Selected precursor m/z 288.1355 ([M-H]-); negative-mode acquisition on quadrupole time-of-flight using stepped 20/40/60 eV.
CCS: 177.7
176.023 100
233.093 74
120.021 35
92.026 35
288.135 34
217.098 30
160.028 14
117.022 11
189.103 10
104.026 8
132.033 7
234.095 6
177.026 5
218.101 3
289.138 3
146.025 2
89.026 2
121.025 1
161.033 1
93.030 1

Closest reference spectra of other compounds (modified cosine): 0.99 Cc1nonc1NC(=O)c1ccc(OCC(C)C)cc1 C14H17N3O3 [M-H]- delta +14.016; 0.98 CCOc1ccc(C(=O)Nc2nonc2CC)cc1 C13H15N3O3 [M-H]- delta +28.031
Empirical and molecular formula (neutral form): C15H19N3O3
Main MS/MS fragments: 120.021 C5H2N3O-, 117.022 C7H3NO-, 92.026 C4H2N3-
What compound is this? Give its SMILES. CCc1nonc1NC(=O)c1ccc(OCC(C)C)cc1
